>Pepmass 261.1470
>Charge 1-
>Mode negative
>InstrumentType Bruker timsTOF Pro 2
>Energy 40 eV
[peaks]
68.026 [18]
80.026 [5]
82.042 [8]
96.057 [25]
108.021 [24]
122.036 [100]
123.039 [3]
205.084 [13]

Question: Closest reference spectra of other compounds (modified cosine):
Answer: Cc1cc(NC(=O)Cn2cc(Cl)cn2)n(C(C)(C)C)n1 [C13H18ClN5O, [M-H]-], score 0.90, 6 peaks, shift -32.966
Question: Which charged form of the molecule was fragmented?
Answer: [M-H]-
Question: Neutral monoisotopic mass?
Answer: 262.1542
Question: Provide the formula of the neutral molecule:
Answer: C12H18N6O
Question: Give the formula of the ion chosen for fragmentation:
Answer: C12H17N6O-
Question: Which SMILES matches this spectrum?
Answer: Cc1cc(NC(=O)Cn2cncn2)n(C(C)(C)C)n1
